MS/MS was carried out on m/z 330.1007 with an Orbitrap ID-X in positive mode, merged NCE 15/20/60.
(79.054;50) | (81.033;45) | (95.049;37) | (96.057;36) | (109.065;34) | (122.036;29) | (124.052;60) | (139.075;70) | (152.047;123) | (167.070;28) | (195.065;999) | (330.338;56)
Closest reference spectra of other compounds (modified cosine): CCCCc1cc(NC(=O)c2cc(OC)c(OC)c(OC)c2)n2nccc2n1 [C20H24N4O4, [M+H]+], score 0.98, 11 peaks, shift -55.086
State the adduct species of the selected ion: [M+H]+
Anyone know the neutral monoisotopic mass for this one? 329.0933
Formula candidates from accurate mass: C9H18Cl2FN7O (+0.1 ppm), C14H19NO6S (+0.4 ppm), C12H13F2N5O4 (-0.4 ppm), C10H16ClN9S (-1.1 ppm); 29 CHNOPSFCl formulas within 5 ppm
Empirical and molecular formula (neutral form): C14H19NO6S
Functional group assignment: amide, sulfone, methoxy, benzene ring
Molecular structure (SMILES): COc1cc(C(=O)NC2CCS(=O)(=O)C2)cc(OC)c1OC
